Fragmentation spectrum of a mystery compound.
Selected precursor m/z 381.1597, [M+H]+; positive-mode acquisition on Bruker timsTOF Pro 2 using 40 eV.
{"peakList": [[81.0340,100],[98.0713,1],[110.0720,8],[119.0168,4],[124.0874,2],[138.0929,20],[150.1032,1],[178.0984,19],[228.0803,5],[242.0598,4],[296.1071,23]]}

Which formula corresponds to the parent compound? C17H24N4O4S. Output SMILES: C(c1ccoc1)N(CC)CC(=O)Nc1cc(C)nn1C1CCS(=O)(=O)C1. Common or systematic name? N-[1-(1,1-dioxo-1lambda6-thiolan-3-yl)-3-methyl-1H-pyrazol-5-yl]-2-{ethyl[(furan-3-yl)methyl]amino}acetamide.
